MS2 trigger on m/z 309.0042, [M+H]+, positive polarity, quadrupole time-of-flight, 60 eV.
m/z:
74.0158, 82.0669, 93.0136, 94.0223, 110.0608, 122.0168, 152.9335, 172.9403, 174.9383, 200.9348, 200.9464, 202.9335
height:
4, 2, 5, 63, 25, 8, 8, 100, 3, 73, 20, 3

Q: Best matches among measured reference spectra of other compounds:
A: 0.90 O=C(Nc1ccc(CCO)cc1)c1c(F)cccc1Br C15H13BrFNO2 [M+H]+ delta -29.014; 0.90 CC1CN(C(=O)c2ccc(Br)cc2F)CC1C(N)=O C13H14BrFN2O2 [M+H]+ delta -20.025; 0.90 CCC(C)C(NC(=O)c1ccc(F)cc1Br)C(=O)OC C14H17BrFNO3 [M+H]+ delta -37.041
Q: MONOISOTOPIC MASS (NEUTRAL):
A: 307.9961
Q: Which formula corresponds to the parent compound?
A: C13H10BrFN2O
Q: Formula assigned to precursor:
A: C13H11BrFN2O+
Q: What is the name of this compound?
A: 2-bromo-6-fluoro-N-(2-methylpyridin-4-yl)benzamide
Q: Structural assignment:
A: Cc1cc(NC(=O)c2c(F)cccc2Br)ccn1
